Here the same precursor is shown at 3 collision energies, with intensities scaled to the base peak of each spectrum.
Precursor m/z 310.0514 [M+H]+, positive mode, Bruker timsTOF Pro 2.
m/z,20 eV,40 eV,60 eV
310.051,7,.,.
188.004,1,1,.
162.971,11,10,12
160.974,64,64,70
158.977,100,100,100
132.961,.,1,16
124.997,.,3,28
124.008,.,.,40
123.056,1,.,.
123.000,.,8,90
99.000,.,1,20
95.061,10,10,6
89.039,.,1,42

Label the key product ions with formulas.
158.977 C7H5Cl2+; 124.008 C7H5Cl+; 123.000 C7H4Cl+; 89.039 C7H5+
What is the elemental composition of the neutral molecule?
C14H13Cl2N3O
Connectivity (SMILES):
Cc1cnc(C(=O)N(C)Cc2ccc(Cl)c(Cl)c2)cn1
